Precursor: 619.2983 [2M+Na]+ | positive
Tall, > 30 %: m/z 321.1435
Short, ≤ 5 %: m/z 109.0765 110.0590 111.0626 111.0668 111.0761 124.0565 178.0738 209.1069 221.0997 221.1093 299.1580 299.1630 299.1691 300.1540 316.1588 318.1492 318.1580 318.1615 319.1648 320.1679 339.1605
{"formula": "C15H18N6O", "precursor_ion": "C30H36N12NaO2+", "smiles": "CCn1cc(CNc2ccc(-n3cc(CO)nn3)cc2)cn1", "name": "[1-(4-{[(1-ethyl-1H-pyrazol-4-yl)methyl]amino}phenyl)-1H-1,2,3-triazol-4-yl]methanol", "instrument": "Bruker timsTOF Pro 2", "collision_energy": "stepped 20/40/60 eV", "ccs": "255.2"}
